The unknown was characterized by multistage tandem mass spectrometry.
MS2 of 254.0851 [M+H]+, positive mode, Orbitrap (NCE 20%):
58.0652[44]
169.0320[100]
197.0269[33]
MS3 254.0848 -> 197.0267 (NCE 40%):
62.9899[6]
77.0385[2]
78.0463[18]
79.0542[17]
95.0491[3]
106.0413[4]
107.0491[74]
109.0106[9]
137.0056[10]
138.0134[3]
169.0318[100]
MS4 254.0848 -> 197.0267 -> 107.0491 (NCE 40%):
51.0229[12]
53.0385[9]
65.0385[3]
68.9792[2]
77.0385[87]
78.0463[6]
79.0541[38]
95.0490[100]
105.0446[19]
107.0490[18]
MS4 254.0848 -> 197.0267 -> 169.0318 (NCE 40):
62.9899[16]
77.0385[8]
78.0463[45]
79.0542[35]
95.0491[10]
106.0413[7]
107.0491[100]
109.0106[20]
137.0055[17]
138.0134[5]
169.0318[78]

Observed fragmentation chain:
C12H16NO3S+ -(C3H7N)-> C9H9O3S+ -(CO)-> C8H9O2S+
Q: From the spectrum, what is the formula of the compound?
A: C12H15NO3S
Q: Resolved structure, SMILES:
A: CS(=O)(=O)c1ccccc1CC(=O)NC1CC1
